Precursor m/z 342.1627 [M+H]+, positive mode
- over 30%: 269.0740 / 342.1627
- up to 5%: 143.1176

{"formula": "C19H23N3OS", "fragments": "269.0740 C15H13N2OS+, 143.1176 C7H15N2O+", "rdbe": "10", "smiles": "CCN(CC)CCNC(=O)N1c2ccccc2Sc2ccccc21", "instrument": "Orbitrap ID-X", "collision_energy": "NCE 20"}
